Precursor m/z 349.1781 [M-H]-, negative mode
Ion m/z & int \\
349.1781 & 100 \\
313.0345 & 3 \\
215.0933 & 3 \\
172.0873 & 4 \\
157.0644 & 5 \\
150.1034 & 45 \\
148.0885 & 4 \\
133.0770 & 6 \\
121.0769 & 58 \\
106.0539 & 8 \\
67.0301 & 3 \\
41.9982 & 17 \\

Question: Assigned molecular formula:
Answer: C19H22N6O
Question: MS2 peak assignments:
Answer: 215.0933 C11H11N4O-; 172.0873 C10H10N3-; 157.0644 C9H7N3-; 150.1034 C8H12N3-; 133.0770 C8H9N2-; 121.0769 C7H9N2-; 106.0539 C6H6N2-; 41.9982 CNO-
Question: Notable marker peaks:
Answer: 41.9982 = cyanate
Question: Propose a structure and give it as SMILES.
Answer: Cn1ccc(Nc2ccc(C(=O)N3CCC(c4ncc[nH]4)CC3)cc2)n1
Question: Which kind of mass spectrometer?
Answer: Orbitrap ID-X
Question: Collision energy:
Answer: merged NCE 20/45/60
